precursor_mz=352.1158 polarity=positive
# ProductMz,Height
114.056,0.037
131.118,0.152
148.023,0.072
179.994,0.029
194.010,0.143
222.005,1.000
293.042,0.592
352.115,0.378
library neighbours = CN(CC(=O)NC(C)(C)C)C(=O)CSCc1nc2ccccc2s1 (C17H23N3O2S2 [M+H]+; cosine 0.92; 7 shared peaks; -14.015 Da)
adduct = [M+H]+
candidate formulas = C12H22Cl2F3N3O (-1.9 ppm), C16H21N3O2S2 (+2.9 ppm), C10H15F2N7O5 (-5.0 ppm), C12H21ClF3NO5 (+7.1 ppm), C9H18FN9OS2 (+7.3 ppm); 89 CHNOPSFCl formulas within 10 ppm
formula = C16H21N3O2S2
precursor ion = C16H22N3O2S2+
fragments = 293.042 C13H13N2O2S2+, 222.005 C10H8NOS2+, 194.010 C9H8NS2+, 148.023 C8H6NS+, 131.118 C6H15N2O+, 114.056 C5H8NO2+
name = 2-(2-{[(1,3-benzothiazol-2-yl)methyl]sulfanyl}-N-methylacetamido)-N-(propan-2-yl)acetamide
smiles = CC(C)NC(=O)CN(C)C(=O)CSCc1nc2ccccc2s1
instrument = Bruker timsTOF Pro 2
collision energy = 20 eV
ccs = 179.3
